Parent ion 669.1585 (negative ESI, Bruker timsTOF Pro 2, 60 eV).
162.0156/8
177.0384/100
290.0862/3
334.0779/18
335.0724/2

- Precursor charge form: [2M-H]-
- Predicted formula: C16H17NO5S
- Assigned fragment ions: 290.0862 C15H16NO3S-, 177.0384 C10H9OS-, 162.0156 C9H6OS-
- DBE: 9
- Any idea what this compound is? 4-(5-methoxy-3-methyl-1-benzothiophene-2-carbonyl)morpholine-2-carboxylic acid
- Structural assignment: c1cc(OC)cc2c(C)c(C(=O)N3CCOC(C(=O)O)C3)sc12
